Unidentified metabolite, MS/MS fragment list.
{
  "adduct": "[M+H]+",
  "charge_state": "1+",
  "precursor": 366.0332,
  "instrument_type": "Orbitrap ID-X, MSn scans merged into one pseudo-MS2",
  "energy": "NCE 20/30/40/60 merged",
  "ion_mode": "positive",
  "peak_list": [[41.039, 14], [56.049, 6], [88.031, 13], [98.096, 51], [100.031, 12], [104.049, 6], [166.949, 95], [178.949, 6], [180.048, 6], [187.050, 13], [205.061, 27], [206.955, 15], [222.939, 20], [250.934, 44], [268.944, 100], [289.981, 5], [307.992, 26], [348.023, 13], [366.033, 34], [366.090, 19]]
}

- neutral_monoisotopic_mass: 365.0263
- Which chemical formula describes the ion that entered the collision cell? C16H17BrNO4+
- Losses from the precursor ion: H2O (water) to 348.023
- Write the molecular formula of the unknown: C16H16BrNO4
- Detected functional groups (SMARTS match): amide, benzene ring, morpholine, aryl bromide
- Elucidated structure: CC1CN(C(=O)c2cc3cc(Br)ccc3oc2=O)CC(C)O1
